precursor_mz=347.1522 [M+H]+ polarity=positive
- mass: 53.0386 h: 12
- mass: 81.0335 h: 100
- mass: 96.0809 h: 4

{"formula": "C19H23ClN2O2", "fragments": "96.0809 C6H10N+, 81.0335 C5H5O+, 53.0386 C4H5+", "rdbe": "9", "smiles": "O=C(Cc1ccc(Cl)cc1)NCC1CCN(Cc2ccco2)CC1", "instrument": "Orbitrap ID-X", "collision_energy": "60% (normalized)"}
